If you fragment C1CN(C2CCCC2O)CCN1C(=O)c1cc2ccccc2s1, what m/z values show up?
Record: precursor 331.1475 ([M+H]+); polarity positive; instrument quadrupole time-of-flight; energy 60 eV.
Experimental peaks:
mass/charge | Rel. Int. | assignment
---: | ---: | ---:
161.0061 | 100 | C9H5OS+
133.0112 | 82 | C8H5S+
89.0389 | 59 | 
112.0218 | 8 | 
135.0074 | 4 | 
78.0338 | 3 | C5H4N+
CCS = 184.5
